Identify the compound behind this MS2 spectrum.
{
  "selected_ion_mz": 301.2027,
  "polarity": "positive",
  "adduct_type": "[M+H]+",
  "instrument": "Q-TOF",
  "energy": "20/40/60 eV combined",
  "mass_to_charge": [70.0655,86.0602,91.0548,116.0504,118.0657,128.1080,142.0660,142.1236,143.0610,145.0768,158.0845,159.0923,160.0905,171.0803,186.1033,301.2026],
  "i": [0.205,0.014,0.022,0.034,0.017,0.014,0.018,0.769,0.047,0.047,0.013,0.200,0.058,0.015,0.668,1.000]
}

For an [M+H]+ ion, the uncharged species has mass 301.2027 - 1.0073 = 300.1954 Da.
We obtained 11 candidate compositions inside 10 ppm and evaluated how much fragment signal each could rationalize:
C17H24N4O +1.4 ppm, 100%
C15H29N2O2P -4.1 ppm, 82%
C10H21FN10 +6.5 ppm, 81%
We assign C17H24N4O, which fits the MS/MS peaks best (+1.4 ppm; RDBE = 8).
Main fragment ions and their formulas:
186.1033 C11H12N3+, loss of C6H13NO
145.0768 C9H9N2+, loss of C8H16N2O
143.0610 C9H7N2+, loss of C8H18N2O
142.1236 C8H16NO+, loss of C9H9N3
70.0655 C4H8N+, loss of C13H17N3O
Which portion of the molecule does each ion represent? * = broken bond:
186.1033 *CCNc1ncnc2c(C)cccc12
145.0768 *c1ncnc2c(C)cccc12
143.0610 *c1ncnc2c(C)cccc12
142.1236 *CCN1CCOCC1(C)C
Annotation: Cc1cccc2c(NCCN3CCOCC3(C)C)ncnc12, C17H24N4O
